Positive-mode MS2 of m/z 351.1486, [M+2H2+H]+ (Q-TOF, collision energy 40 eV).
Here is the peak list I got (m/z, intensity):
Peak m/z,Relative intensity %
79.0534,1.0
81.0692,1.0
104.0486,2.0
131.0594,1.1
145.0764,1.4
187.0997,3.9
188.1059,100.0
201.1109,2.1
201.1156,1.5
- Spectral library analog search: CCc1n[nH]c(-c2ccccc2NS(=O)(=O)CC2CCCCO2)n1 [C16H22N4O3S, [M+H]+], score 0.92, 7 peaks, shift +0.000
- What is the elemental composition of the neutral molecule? C18H19ClN2O3
- Detected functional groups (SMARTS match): amide, benzene ring, piperazine, furan, aryl chloride
- Identify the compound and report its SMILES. Cc1ccccc1CC(=O)N1CCN(C(=O)c2ccc(Cl)o2)CC1
